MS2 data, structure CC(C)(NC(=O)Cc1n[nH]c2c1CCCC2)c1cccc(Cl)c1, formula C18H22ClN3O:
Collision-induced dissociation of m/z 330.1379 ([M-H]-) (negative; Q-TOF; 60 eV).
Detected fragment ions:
- strong [>30%]: 107.061 [C6H7N2-] 135.093 [C8H11N2-]
- medium [5-30%]: 133.078 [C8H9N2-]
- weak [<5%]: 137.106 [C8H13N2-]
CCS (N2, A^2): 186.9
